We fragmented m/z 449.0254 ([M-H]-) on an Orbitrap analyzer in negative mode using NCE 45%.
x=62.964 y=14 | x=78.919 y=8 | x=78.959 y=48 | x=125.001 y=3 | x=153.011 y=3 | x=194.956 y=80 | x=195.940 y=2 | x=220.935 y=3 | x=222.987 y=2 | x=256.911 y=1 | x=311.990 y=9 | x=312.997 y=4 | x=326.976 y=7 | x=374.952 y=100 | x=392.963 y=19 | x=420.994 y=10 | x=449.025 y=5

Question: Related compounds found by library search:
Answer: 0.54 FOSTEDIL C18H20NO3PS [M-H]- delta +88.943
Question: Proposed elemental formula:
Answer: C19H20BrN2O4P
Question: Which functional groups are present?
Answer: amide; nitrile; benzene ring; aryl bromide
Question: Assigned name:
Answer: Ibrolipim
Question: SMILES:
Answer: CCOP(=O)(Cc1ccc(C(=O)Nc2ccc(Br)cc2C#N)cc1)OCC
